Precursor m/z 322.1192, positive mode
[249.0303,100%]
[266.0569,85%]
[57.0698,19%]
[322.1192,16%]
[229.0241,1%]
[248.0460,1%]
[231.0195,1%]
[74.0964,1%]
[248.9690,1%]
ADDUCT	[M+H]+
FORMULA	C13H18F3N3OS
SMILES	CC(C)(C)NC(=O)C1CCN(c2nc(C(F)(F)F)cs2)C1
NAME	N-tert-butyl-1-[4-(trifluoromethyl)-1,3-thiazol-2-yl]pyrrolidine-3-carboxamide
INSTRUMENT	Orbitrap ID-X
COLLISION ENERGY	30% (normalized)
